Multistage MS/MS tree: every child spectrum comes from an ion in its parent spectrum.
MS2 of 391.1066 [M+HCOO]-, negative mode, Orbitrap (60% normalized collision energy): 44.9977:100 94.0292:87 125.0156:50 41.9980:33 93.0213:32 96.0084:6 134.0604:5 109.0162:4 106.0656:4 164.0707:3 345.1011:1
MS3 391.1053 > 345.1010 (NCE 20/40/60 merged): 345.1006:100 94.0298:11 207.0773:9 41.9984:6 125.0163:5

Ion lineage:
C19H20ClN2O5- -(CH2O2)-> C18H18ClN2O3-
Top-ranked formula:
C18H19ClN2O3
Which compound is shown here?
N-[2-(4-chlorophenyl)ethyl]-2-(oxolan-3-yloxy)pyridine-4-carboxamide
SMILES:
O=C(NCCc1ccc(Cl)cc1)c1ccnc(OC2CCOC2)c1
